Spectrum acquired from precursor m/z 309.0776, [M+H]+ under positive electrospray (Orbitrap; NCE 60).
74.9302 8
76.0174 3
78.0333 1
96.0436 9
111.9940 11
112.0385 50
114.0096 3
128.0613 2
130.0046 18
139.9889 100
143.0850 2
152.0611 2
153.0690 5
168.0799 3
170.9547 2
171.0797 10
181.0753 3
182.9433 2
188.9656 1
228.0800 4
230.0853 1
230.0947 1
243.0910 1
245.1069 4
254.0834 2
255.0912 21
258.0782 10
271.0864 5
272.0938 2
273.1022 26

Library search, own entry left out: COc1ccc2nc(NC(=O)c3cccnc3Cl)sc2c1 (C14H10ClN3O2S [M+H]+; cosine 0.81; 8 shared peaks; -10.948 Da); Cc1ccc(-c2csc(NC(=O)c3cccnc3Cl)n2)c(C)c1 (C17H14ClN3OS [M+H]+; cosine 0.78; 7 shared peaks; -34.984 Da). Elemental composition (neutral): C18H13ClN2O. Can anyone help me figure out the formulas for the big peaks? 273.1022 C18H13N2O+, 255.0912 C18H11N2+, 139.9889 C6H3ClNO+. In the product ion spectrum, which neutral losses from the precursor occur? ClH (hydrogen chloride) to 273.1022. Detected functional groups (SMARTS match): amide, benzene ring, pyridine, aryl chloride. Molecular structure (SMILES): c1ccc2c(NC(=O)c3cccnc3Cl)ccc3c2c1CC3.
